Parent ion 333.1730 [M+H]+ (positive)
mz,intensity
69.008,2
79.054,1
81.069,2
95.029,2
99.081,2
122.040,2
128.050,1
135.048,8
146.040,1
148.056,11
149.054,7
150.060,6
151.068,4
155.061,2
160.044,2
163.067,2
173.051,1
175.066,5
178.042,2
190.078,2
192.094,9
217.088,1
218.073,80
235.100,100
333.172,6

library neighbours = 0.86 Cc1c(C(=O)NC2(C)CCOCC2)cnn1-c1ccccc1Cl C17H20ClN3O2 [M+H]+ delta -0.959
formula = C17H21FN4O2
precursor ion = C17H22FN4O2+
fragments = 235.100 C11H12FN4O+; 218.073 C11H9FN3O+; 192.094 C10H11FN3+; 175.066 C10H8FN2+
smiles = Cc1cc(NC(=O)NC2(C)CCOCC2)nn1-c1cccc(F)c1
instrument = Bruker timsTOF Pro 2
collision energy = stepped 20/40/60 eV
ccs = 185.4
